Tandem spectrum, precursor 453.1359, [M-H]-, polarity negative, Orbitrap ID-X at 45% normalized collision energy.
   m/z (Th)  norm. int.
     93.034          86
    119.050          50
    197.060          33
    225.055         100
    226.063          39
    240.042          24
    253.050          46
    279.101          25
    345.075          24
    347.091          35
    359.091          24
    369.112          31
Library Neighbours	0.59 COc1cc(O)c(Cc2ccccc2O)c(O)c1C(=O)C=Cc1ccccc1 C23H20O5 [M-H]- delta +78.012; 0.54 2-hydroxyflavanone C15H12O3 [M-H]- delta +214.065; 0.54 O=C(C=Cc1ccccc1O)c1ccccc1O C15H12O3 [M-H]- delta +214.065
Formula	C28H22O6
Fragments	253.050 C15H9O4-, 226.063 C14H10O3-, 225.055 C14H9O3-, 119.050 C8H7O-, 93.034 C6H5O-
Rdbe	18
Class	Phenylpropanoids and polyketides / 2-arylbenzofuran flavonoids
Np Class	Shikimates and Phenylpropanoids / Stilbenoids / Oligomeric stibenes
Groups	phenol; benzene ring
Smiles	Oc1ccc(C=Cc2cc(O)cc3c2C(c2cc(O)cc(O)c2)C(c2ccc(O)cc2)O3)cc1
Name	Epsilon-viniferin
